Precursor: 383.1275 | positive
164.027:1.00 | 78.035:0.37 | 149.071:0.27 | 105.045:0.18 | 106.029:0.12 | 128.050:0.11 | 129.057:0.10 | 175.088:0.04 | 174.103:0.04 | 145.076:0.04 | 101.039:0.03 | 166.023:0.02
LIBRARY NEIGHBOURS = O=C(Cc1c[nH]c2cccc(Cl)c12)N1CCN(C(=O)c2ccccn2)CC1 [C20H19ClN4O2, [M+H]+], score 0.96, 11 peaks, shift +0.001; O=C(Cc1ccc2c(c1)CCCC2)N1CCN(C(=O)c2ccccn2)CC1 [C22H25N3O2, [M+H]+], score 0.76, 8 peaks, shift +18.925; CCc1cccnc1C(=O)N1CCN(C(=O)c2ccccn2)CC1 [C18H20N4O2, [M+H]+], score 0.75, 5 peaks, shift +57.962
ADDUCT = [M+H]+
FORMULA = C20H19ClN4O2
PRECURSOR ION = C20H20ClN4O2+
GROUPS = amide; benzene ring; pyridine; indole; piperazine; aryl chloride
SMILES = O=C(Cc1c[nH]c2ccc(Cl)cc12)N1CCN(C(=O)c2ccccn2)CC1
NAME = 2-(5-chloro-1H-indol-3-yl)-1-[4-(pyridine-2-carbonyl)piperazin-1-yl]ethan-1-one
INSTRUMENT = Bruker timsTOF Pro 2
COLLISION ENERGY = 60 eV
CCS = 175.9
